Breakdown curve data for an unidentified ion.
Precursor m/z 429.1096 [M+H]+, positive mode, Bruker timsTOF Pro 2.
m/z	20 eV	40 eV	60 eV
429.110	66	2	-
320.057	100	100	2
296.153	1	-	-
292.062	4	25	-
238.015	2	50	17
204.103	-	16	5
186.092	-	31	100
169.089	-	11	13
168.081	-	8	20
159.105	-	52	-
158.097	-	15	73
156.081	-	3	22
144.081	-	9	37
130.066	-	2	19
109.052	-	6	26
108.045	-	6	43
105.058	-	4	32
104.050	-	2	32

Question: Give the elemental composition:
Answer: C19H19F3N2O4S
Question: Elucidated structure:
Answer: c1ccc(N2CCC(C(=O)Nc3ccc(O)cc3)CC2)c(S(=O)(=O)C(F)(F)F)c1
